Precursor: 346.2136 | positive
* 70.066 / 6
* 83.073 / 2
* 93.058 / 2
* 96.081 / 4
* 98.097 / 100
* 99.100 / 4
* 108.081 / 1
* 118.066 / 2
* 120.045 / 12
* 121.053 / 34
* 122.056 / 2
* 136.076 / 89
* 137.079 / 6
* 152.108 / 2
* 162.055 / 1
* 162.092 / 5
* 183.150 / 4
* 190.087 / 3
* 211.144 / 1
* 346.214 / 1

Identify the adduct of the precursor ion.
[M+H]+
What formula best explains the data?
C19H27N3O3
Fragment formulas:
183.150 C10H19N2O+; 162.092 C10H12NO+; 136.076 C8H10NO+; 121.053 C7H7NO+; 120.045 C7H6NO+; 98.097 C6H12N+; 96.081 C6H10N+; 70.066 C4H8N+
Functional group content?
amide, lactam, methoxy, tertiary amine, benzene ring, piperidine
Top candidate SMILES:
N(C)(C(=O)C1CC(=O)N(c2ccccc2OC)C1)C1CCN(C)CC1
MS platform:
Bruker timsTOF Pro 2
Which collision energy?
40 eV
CCS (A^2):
183.8
